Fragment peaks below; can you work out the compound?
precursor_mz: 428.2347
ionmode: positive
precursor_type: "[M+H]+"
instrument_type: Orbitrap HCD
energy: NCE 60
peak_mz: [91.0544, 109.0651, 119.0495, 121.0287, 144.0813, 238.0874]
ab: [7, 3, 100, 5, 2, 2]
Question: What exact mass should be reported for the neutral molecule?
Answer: 427.2260
Question: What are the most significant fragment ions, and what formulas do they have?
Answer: 119.0495 C8H7O+, 91.0544 C7H7+
Question: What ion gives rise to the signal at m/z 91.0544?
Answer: C7H7+
Question: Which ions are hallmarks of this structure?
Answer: 91.0544 = benzyl/tropylium
Question: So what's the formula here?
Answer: C27H29N3O2
Question: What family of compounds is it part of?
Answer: Benzene and substituted derivatives / Anilides
Question: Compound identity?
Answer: Mozavaptan
Question: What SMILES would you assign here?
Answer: Cc1ccccc1C(=O)Nc1ccc(C(=O)N2CCCC(N(C)C)c3ccccc32)cc1
